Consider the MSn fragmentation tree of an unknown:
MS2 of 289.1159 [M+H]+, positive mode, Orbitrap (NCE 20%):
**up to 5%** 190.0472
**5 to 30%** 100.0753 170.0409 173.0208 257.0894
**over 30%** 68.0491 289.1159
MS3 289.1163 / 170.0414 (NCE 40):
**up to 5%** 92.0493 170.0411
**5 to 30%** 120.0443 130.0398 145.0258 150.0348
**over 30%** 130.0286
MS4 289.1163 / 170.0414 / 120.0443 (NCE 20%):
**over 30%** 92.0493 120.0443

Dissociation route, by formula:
C13H16F3N2O2+, minus C5H10FNO gives C8H6F2NO+, minus CF2 gives C7H6NO+
Molecular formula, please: C13H15F3N2O2. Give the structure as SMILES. COC1CNCC1NC(=O)c1ccccc1C(F)(F)F.
